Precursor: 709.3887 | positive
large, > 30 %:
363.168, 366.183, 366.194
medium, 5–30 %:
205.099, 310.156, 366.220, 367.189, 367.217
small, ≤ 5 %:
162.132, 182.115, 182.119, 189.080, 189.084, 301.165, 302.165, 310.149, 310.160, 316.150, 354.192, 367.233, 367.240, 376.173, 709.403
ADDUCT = [2M+Na]+
NEUTRAL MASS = 343.2008
FORMULA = C18H25N5O2
SMILES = Cc1nn(C)c2ncc(NC(=O)N3CCCC3C3CCOCC3)cc12
INSTRUMENT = Bruker timsTOF Pro 2
COLLISION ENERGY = stepped 20/40/60 eV
CCS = 256.4
